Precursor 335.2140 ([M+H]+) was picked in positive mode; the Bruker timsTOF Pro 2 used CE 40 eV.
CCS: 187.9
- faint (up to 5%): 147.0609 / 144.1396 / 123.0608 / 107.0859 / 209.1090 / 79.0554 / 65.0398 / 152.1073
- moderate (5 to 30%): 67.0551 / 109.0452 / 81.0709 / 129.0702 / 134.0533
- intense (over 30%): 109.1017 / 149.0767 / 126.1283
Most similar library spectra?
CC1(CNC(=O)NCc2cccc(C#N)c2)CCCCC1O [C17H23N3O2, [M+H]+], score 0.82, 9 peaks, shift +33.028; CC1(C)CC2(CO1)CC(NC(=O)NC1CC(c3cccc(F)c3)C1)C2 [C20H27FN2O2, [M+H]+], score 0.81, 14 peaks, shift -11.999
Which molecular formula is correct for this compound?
C19H27FN2O2
Identify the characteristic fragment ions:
109.0452 = fluorobenzyl
Structure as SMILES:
O=C(NCCC1CCCCC1O)NC1CC(c2ccccc2F)C1
